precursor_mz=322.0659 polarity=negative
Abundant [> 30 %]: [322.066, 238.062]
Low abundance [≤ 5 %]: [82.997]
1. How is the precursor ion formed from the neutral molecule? [M-H]-
2. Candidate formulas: C17H13N3O2S (+1.0 ppm), C11H15ClF5NO2 (+6.3 ppm), C12H19FNO4PS (-7.6 ppm), C10H13F3N5O2P (-8.4 ppm); 74 CHNOPSFCl formulas within 10 ppm
3. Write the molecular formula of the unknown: C17H13N3O2S
4. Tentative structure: O=C(Nc1cccnc1)c1cccc(NC(=O)c2cccs2)c1
5. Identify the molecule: N-{3-[(pyridin-3-yl)carbamoyl]phenyl}thiophene-2-carboxamide
6. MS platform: Bruker timsTOF Pro 2
7. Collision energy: 20 eV
8. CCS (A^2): 178.5
